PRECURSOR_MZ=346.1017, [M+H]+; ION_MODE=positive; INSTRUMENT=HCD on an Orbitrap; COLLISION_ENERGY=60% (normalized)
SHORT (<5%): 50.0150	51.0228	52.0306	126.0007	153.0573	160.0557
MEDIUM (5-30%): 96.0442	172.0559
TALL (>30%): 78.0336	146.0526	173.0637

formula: C17H16FN3O2S
smiles: CNCc1cc(-c2ccccc2F)n(S(=O)(=O)c2cccnc2)c1
name: Vonoprazan
